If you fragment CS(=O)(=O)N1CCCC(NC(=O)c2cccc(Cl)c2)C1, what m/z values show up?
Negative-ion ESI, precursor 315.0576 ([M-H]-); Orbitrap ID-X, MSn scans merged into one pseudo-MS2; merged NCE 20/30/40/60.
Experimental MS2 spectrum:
mz,intensity,formula
41.9983,20,CNO-
63.9621,2,O2S-
78.9732,3,HNO2S-
93.9965,4,CH4NO2S-
111.0008,3,C6H4Cl-
125.0721,12,C6H9N2O-
237.0798,100,C12H14ClN2O-
315.0569,29,C13H16ClN2O3S-
